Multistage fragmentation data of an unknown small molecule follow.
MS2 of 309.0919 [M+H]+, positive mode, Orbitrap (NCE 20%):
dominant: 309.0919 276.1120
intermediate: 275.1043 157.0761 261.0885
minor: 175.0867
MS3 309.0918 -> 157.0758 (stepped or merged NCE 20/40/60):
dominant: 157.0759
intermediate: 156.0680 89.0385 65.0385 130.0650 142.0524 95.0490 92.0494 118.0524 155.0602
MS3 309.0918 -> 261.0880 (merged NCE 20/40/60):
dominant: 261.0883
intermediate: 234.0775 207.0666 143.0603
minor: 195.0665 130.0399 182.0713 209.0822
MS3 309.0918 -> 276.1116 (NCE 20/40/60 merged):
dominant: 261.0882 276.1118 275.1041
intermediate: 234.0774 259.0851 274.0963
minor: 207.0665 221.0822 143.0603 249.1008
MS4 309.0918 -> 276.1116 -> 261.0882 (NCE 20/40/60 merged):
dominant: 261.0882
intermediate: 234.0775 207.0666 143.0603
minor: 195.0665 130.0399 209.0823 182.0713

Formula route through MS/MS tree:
C15H13N6S+ -(C5H4N4S)-> C10H9N2+
C15H13N6S+ -(CH4S)-> C14H9N6+
C15H13N6S+ -(HS)-> C15H12N6+ -(CH3)-> C14H9N6+
Formula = C15H12N6S
Smiles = c1nc2ncnc(SCc3nc4ccccc4nc3C)c2[nH]1
